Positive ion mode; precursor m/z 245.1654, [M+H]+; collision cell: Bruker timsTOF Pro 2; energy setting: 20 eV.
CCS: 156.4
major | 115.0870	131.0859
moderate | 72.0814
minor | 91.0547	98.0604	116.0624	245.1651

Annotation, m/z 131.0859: C10H11+. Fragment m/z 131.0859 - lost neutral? C5H10N2O. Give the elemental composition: C15H20N2O. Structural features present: urea; benzene ring. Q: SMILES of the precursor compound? C(=C)CN(C)C(=O)NC1CCc2c(C)cccc21.
